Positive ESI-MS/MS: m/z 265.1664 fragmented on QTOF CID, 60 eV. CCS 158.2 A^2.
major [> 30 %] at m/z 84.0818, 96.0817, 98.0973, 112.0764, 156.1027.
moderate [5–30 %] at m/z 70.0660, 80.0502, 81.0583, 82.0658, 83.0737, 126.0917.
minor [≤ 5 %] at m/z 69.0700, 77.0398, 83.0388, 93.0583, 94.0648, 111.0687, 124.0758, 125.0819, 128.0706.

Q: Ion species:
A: [M+H]+
Q: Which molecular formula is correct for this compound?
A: C13H20N4O2
Q: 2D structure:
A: COCC(=O)N1CCCC1Cn1cc(C2CC2)nn1
Q: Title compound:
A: 1-[(2S)-2-[(4-cyclopropyl-1H-1,2,3-triazol-1-yl)methyl]pyrrolidin-1-yl]-2-methoxyethan-1-one
